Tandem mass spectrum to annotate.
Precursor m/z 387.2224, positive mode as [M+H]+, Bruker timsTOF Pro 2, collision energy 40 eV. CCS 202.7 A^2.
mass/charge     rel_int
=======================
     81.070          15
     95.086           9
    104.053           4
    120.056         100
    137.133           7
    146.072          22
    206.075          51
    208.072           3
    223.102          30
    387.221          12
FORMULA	C21H30N4OS
SMILES	C1CCCC2CC(C(=O)NC(CCSC)c3nnc4ccccn34)CCC12
